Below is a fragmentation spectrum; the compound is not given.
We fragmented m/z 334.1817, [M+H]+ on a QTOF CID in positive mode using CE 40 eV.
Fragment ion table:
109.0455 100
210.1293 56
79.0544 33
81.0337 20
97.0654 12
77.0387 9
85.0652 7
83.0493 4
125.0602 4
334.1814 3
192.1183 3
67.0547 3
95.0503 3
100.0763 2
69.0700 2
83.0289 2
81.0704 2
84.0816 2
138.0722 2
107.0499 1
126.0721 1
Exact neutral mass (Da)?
333.1740
Identify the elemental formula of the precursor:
C19H25FNO3+
Identify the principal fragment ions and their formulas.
210.1293 C12H17FNO+, 109.0455 C7H6F+, 97.0654 C6H9O+, 81.0337 C5H5O+, 79.0544 C6H7+
Interpret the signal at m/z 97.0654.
C6H9O+
Mass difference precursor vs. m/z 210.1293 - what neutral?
C7H8O2
Is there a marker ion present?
109.0455 = fluorobenzyl, 77.0387 = phenyl
Based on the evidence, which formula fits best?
C19H24FNO3
RDB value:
8
Groups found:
amide, benzene ring, aryl fluoride
Assigned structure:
O=C(C1CC2CCC1O2)N(Cc1cccc(F)c1)CC1CCCO1
Name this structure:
N-[(3-fluorophenyl)methyl]-N-[(oxolan-2-yl)methyl]-7-oxabicyclo[2.2.1]heptane-2-carboxamide
